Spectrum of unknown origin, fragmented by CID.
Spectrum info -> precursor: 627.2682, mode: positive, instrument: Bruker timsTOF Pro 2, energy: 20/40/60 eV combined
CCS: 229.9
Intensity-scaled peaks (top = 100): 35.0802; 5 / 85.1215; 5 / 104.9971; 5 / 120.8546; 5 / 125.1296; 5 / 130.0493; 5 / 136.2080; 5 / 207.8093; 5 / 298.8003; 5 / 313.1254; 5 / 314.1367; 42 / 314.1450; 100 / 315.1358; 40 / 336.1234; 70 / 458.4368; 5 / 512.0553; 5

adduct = [2M+H]+
formula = C18H19NO4
smiles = c12cccc(C3CCCN3C(=O)Cc3ccoc3)c1OCCO2
name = 1-[2-(2,3-dihydro-1,4-benzodioxin-5-yl)pyrrolidin-1-yl]-2-(furan-3-yl)ethan-1-one
